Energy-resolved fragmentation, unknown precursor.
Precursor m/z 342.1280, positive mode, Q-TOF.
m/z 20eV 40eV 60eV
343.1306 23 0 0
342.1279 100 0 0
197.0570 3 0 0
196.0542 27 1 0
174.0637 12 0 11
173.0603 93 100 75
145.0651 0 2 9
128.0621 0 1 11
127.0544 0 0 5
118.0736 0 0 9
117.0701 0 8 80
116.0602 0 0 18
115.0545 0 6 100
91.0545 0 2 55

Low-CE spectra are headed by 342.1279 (C18H20N3O2S+); high-CE spectra are headed by 115.0545 (C9H7+).
Q: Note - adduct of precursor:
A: [M+H]+
Q: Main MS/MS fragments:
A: 196.0542 C8H10N3OS+, 173.0603 C11H9O2+, 128.0621 C10H8+, 117.0701 C9H9+, 115.0545 C9H7+
Q: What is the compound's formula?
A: C18H19N3O2S
Q: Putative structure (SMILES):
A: Cc1c(C(=O)N2CCN(c3nccs3)CC2)oc2c(C)cccc12
